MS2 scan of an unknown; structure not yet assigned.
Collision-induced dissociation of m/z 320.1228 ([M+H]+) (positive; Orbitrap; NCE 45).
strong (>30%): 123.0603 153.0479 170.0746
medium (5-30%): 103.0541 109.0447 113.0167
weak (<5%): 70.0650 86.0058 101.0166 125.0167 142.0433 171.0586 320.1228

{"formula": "C16H18FN3OS", "groups": "amide, aniline nitrogen, benzene ring, pyrrolidine, thiazole, aryl fluoride", "smiles": "O=C(CCc1ccccc1F)NC1CCN(c2nccs2)C1"}
